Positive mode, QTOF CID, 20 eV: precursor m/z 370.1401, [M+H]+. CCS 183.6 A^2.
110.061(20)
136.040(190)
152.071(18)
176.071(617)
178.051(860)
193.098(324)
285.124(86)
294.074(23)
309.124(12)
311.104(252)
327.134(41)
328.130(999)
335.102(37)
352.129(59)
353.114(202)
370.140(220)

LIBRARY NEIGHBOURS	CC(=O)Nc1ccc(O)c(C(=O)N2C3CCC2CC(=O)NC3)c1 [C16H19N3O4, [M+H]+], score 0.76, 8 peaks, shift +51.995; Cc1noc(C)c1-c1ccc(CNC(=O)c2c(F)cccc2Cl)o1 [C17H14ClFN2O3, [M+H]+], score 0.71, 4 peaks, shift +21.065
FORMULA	C19H19N3O5
PRECURSOR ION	C19H20N3O5+
FRAGMENTS	328.130 C17H18N3O4+; 311.104 C17H15N2O4+; 193.098 C10H13N2O2+; 178.051 C9H8NO3+; 176.071 C10H10NO2+
SMILES	CC(=O)Nc1ccc(O)c(C(=O)NCc2cccc(N3CCOC3=O)c2)c1
NAME	5-acetamido-2-hydroxy-N-{[3-(2-oxo-1,3-oxazolidin-3-yl)phenyl]methyl}benzamide
